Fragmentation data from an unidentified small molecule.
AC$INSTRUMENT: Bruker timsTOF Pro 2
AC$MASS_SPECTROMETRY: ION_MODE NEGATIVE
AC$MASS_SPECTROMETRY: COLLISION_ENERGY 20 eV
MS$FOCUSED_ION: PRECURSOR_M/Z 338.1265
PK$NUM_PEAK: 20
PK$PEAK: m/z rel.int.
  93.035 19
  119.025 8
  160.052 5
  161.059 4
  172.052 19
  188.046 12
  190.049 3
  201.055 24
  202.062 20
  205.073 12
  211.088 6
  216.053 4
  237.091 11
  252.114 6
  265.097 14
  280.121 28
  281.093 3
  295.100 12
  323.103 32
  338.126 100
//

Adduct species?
[M-H]-
Exact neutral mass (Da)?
339.1331
Give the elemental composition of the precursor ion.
C17H16N5O3-
What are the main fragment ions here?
323.103 C16H13N5O3-; 280.121 C15H14N5O-; 172.052 C9H6N3O-
From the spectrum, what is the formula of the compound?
C17H17N5O3
What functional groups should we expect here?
amide; methoxy; benzene ring
Structural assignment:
COc1ccc(NC(=O)COc2ccccc2)cc1-n1nnnc1C
